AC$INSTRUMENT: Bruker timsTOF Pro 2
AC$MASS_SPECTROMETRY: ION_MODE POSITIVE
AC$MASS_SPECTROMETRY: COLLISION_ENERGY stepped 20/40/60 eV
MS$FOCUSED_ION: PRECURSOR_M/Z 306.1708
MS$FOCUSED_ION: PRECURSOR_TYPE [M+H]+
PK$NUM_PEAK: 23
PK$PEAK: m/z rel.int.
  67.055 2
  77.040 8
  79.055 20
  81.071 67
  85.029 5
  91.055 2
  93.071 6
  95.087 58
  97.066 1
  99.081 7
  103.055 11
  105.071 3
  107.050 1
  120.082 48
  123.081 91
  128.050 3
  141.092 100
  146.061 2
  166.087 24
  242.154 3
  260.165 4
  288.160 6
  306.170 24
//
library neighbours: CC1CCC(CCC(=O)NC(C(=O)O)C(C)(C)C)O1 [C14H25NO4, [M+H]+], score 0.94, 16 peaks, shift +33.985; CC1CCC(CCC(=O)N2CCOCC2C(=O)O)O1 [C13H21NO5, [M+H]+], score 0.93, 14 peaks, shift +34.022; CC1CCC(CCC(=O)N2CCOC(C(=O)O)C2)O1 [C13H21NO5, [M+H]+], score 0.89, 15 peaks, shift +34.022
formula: C17H23NO4
precursor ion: C17H24NO4+
fragments: 166.087 C9H12NO2+; 141.092 C8H13O2+; 123.081 C8H11O+; 120.082 C8H10N+; 103.055 C8H7+; 95.087 C7H11+; 81.071 C6H9+; 79.055 C6H7+
rdbe: 7
name: 2-[3-(5-methyloxolan-2-yl)propanamido]-3-phenylpropanoic acid
smiles: CC1CCC(CCC(=O)NC(Cc2ccccc2)C(=O)O)O1
